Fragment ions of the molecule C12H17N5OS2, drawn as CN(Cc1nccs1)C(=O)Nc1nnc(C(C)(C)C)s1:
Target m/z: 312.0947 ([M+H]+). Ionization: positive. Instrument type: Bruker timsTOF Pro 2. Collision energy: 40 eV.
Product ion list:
- Intense: 86.007 [C3H4NS+] / 184.054 [C7H10N3OS+]
- Moderate: 127.992 [C3H2N3OS+] / 129.049 [C5H9N2S+]
- Faint: 84.082 / 141.049 [C6H9N2S+]
